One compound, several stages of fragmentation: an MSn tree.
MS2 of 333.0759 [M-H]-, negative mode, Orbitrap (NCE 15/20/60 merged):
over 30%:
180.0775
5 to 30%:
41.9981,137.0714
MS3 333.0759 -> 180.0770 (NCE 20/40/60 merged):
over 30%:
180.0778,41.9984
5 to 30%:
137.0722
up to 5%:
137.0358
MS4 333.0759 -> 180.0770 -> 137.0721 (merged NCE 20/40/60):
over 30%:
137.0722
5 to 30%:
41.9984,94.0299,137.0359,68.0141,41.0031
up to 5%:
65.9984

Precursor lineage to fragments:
C15H14ClN4O3- -(C7H4ClNO)-> C8H10N3O2- -(CHNO)-> C7H9N2O-
Question: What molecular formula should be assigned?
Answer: C15H15ClN4O3
Question: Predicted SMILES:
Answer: O=C(Nc1ccccc1Cl)N1CCC(c2cc(=O)[nH]c(=O)[nH]2)C1
